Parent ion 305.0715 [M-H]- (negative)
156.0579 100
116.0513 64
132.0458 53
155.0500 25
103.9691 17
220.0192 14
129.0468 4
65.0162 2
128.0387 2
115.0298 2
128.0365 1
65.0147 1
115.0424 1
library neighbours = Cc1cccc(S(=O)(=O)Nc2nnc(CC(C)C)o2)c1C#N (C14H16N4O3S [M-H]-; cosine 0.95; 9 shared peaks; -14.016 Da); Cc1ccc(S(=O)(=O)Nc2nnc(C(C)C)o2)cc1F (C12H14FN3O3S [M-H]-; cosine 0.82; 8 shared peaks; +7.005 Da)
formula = C13H14N4O3S
smiles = C(CC)c1nnc(NS(=O)(=O)c2cccc(C)c2C#N)o1
instrument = Bruker timsTOF Pro 2
collision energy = 60 eV
ccs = 170.7
